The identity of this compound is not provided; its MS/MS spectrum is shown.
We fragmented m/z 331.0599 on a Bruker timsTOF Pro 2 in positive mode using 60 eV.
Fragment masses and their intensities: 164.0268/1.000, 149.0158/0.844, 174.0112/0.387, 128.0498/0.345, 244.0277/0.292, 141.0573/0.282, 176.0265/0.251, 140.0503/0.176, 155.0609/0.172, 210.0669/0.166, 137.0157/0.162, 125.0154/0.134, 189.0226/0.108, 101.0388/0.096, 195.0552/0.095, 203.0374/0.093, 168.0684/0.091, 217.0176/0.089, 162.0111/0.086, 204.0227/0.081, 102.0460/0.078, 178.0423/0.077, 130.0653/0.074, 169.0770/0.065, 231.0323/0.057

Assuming [M+H]+, subtracting the adduct gives 331.0599 - 1.0073 = 330.0526 Da for the neutral.
formula_candidates=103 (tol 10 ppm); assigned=C15H11ClN4O3; error=+2.0 ppm; rdbe=12
Interpretation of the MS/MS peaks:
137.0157 C8H6Cl+, loss of C7H6N4O3
125.0154 C7H6Cl+, loss of C8H6N4O3; chlorobenzyl
102.0460 C8H6+, loss of C7H6ClN4O3
101.0388 C8H5+, loss of C7H7ClN4O3
Substructures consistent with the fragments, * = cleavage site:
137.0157 *C=Cc1ccc(Cl)cc1
102.0460 *C=Cc1ccc(*)cc1
101.0388 *C=Cc1ccc(*)cc1
The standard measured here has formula C15H11ClN4O3 and structure Cn1c(=O)[nH]c(=O)c2nc(C=Cc3ccc(Cl)cc3)c(O)nc21.
